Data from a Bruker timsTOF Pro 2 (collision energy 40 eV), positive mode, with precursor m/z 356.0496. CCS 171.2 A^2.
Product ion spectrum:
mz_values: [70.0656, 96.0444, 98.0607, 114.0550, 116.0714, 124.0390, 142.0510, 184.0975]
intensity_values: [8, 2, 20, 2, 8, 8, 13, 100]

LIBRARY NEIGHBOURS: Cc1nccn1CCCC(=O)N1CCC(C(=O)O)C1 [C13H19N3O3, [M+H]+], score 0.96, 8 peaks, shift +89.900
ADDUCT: [M+H]+
FORMULA: C15H18BrNO4
FRAGMENTS: 184.0975 C9H14NO3+, 142.0510 C6H8NO3+, 124.0390 C6H6NO2+, 116.0714 C5H10NO2+, 98.0607 C5H8NO+, 70.0656 C4H8N+
DIAGNOSTIC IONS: 70.0656 = pyrrolinium (proline/pyrrolidine immonium)
SMILES: O=C(O)C1CCN(C(=O)CCCOc2ccccc2Br)C1
